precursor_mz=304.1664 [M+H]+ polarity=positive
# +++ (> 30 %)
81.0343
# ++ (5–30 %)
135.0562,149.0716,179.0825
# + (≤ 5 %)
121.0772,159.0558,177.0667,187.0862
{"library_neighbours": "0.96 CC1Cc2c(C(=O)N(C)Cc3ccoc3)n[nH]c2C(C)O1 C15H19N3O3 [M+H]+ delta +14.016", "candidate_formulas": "C16H21N3O3 (+2.7 ppm), C10H23F2N3O5 (-4.8 ppm), C16H24ClF2N (+8.5 ppm); 20 CHNOPSFCl formulas within 10 ppm", "formula": "C16H21N3O3", "precursor_ion": "C16H22N3O3+", "fragments": "179.0825 C9H11N2O2+; 177.0667 C9H9N2O2+; 159.0558 C9H7N2O+; 149.0716 C8H9N2O+; 135.0562 C7H7N2O+; 121.0772 C7H9N2+; 81.0343 C5H5O+", "groups": "amide; furan; pyrazole", "smiles": "CCN(Cc1ccoc1)C(=O)c1n[nH]c2c1CC(C)OC2C", "name": "rac-(5R,7S)-N-ethyl-N-[(furan-3-yl)methyl]-5,7-dimethyl-1H,4H,5H,7H-pyrano[3,4-c]pyrazole-3-carboxamide", "instrument": "Bruker timsTOF Pro 2", "collision_energy": "40 eV", "ccs": "172.3"}
